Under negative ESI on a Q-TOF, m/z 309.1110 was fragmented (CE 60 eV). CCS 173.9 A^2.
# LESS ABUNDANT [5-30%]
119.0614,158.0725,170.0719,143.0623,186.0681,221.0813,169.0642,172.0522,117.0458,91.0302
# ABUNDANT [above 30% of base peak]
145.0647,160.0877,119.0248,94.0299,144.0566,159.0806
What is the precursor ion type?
[M-H]-
What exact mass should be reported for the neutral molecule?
310.1178
Peak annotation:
158.0725 C9H8N3-; 144.0566 C8H6N3-; 119.0248 C6H3N2O-; 94.0299 C5H4NO-; 91.0302 C5H3N2-
Which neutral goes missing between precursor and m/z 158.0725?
C6H5N3O2
Elemental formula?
C15H14N6O2
Give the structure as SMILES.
Cc1ccc(NC(=O)c2cccnc2O)cc1-n1nnnc1C
So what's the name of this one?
2-hydroxy-N-[4-methyl-3-(5-methyl-1H-1,2,3,4-tetrazol-1-yl)phenyl]pyridine-3-carboxamide
